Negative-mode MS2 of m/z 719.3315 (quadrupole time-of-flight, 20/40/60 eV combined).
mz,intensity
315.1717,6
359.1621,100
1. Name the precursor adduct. [2M-H]-
2. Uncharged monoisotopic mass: 360.1685
3. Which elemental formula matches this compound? C19H24N2O5
4. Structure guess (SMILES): C(=O)(c1ccc(NC(=O)C2CCCOC2)cc1)N1CCC(C(=O)O)CC1
